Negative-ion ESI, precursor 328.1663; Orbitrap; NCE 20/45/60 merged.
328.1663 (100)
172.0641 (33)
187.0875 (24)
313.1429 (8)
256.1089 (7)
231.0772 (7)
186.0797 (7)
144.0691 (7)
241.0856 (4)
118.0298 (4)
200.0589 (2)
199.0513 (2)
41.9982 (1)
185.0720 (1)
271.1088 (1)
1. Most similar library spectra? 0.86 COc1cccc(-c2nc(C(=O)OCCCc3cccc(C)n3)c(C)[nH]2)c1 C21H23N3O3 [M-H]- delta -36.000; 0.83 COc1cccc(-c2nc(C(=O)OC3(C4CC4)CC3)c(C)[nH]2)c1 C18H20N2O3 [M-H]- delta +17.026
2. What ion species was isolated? [M-H]-
3. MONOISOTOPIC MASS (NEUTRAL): 329.1739
4. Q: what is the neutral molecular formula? C18H23N3O3
5. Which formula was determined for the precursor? C18H22N3O3-
6. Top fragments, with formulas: 313.1429 C17H19N3O3-, 256.1089 C14H14N3O2-, 187.0875 C11H11N2O-, 186.0797 C11H10N2O-, 172.0641 C10H8N2O-, 144.0691 C9H8N2-
7. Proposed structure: COc1cccc(-c2nc(C(=O)N3CCOCC3(C)C)c(C)[nH]2)c1
